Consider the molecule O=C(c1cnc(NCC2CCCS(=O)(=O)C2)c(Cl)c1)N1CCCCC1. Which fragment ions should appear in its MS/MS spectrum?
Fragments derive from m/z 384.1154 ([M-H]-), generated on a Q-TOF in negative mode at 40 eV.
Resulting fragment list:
63.962:8[O2S-] 133.032:10[C5H9O2S-] 202.098:23[C11H12N3O-] 202.107:5 238.075:57[C11H13ClN3O-] 239.084:3 320.154:3[C17H23ClN3O-] 384.117:100[C17H23ClN3O3S-]
CCS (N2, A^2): 200.1
